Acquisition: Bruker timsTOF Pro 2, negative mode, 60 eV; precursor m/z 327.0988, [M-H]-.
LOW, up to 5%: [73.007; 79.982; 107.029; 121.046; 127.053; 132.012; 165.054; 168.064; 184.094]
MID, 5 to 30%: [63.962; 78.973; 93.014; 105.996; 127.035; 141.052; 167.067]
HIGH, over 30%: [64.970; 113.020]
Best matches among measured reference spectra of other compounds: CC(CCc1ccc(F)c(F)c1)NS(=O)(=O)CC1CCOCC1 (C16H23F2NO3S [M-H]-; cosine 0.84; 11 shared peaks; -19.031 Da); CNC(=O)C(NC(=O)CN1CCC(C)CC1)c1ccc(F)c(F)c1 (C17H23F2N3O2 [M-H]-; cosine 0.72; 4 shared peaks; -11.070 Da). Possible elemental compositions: C13H12F4N6 (+0.4 ppm), C17H16N2O5 (+0.5 ppm), C15H18F2N2O2S (+1.1 ppm), C14H23ClF2O2S (-4.4 ppm), C11H21ClN2O7 (+7.2 ppm); 71 CHNOPSFCl formulas within 10 ppm. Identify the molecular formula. C15H18F2N2O2S. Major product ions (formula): 113.020 C6H3F2-, 93.014 C6H2F-, 78.973 HNO2S-, 64.970 HO2S-, 63.962 O2S-. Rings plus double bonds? 7. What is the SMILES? c1(CCC(C)NS(=O)(=O)CC2(C#N)CC2)ccc(F)c(F)c1.
